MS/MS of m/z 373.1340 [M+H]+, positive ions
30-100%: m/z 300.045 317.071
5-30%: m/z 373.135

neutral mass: 372.1256
formula: C18H20N4O3S
fragments: 317.071 C14H13N4O3S+; 300.045 C14H10N3O3S+
groups: amide, aniline nitrogen, sulfonamide, benzene ring, pyridine
smiles: CC(C)(C)NC(=O)c1ccc(NS(=O)(=O)c2c[nH]c3ncccc23)cc1
instrument: Bruker timsTOF Pro 2
collision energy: 20 eV
ccs: 196.7
